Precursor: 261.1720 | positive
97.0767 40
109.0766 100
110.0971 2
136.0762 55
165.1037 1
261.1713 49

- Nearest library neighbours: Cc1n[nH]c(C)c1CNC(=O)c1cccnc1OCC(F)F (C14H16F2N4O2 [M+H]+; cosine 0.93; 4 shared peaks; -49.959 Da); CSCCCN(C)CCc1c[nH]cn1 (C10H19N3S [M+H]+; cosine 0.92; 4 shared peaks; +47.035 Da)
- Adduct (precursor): [M+H]+
- What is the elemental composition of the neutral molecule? C14H20N4O
- Canonical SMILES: c1c[nH]c(C(C)C)c1C(=O)NCc1cnn(C)c1C
- Which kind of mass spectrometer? Bruker timsTOF Pro 2
- CE: 20 eV
- Collision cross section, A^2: 169.5
